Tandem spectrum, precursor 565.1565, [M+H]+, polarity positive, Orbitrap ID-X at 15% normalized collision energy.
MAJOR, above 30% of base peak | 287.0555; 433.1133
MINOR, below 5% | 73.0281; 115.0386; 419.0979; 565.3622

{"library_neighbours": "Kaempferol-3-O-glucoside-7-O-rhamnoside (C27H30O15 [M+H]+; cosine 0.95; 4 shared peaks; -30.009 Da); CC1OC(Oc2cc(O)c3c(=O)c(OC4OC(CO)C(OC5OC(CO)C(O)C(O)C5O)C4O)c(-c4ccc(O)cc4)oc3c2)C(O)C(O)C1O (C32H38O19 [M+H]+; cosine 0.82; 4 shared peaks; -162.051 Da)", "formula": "C26H28O14", "fragments": "433.1133 C21H21O10+, 287.0555 C15H11O6+, 73.0281 C3H5O2+", "class": "Phenylpropanoids and polyketides > Flavonoids > Flavonoid glycosides", "np_class": "Shikimates and Phenylpropanoids; Flavonoids", "name": "Kaenpferol 3-xyloside 7-rhamnoside", "smiles": "CC1OC(Oc2cc(O)c3c(=O)c(OC4OCC(O)C(O)C4O)c(-c4ccc(O)cc4)oc3c2)C(O)C(O)C1O", "reported_from": "Vicia faba, Lotus tenuis and others"}
